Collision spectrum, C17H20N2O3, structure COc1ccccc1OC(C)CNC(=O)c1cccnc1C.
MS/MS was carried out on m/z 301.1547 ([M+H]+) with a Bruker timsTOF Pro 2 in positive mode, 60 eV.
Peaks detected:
S (30-100%): 120.081 93.057 92.050
M (5-30%): 163.087 149.108 147.056 145.076 135.093 134.097 134.060 120.045 118.066 117.058 107.073 106.065 80.050 79.042 65.039
W (0-5%): 107.060
Collision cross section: 169.2
